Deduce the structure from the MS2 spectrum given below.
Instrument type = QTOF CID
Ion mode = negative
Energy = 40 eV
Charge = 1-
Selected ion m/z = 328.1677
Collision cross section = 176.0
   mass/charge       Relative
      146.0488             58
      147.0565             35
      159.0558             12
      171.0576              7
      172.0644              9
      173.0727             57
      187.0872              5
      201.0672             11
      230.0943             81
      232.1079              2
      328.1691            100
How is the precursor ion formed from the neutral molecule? [M-H]-
Predicted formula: C18H23N3O3
Connectivity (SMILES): O=C(CCCc1ccc2[nH]c(=O)[nH]c2c1)N1CC(C2CCOC2)C1
